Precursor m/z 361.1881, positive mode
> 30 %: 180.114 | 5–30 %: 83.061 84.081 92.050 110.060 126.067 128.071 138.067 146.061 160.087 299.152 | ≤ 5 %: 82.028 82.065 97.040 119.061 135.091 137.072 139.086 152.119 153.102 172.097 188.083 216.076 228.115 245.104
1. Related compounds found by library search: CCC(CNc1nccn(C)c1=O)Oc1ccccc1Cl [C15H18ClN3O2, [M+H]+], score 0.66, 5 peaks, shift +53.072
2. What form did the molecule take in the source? [M+H]+
3. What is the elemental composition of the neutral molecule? C18H24N4O4
4. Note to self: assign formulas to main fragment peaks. 180.114 C9H14N3O+, 160.087 C9H10N3+, 138.067 C6H8N3O+, 128.071 C6H10NO2+, 126.067 C5H8N3O+, 110.060 C6H8NO+, 84.081 C5H10N+, 83.061 C4H7N2+
5. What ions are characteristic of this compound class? 84.081 = tetrahydropyridinium (piperidine type)
6. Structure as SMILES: CC1NC(C(=O)N2CCC(OCCO)CC2)=NN(c2ccccc2)C1=O
7. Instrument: Bruker timsTOF Pro 2
8. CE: 40 eV
9. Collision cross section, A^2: 181.8
